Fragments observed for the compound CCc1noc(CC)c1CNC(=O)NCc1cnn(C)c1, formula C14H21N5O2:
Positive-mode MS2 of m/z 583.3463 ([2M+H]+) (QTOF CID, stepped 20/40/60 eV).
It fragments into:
<peaks>
292.176 : 100
95.061 : 24
126.092 : 16
83.061 : 11
138.066 : 9
167.093 : 7
181.099 : 6
110.095 : 3
138.091 : 3
</peaks>
